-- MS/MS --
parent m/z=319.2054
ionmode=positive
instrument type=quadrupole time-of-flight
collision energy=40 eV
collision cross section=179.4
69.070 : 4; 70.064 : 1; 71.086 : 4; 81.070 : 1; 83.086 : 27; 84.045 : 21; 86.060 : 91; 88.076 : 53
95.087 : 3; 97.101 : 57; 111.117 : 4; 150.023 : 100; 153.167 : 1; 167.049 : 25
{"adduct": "[M+H]+", "formula": "C15H30N2O3S", "smiles": "C1COCCN1S(=O)(=O)NC1CCC(C(C)(C)CC)CC1", "name": "N-[4-(2-methylbutan-2-yl)cyclohexyl]morpholine-4-sulfonamide"}
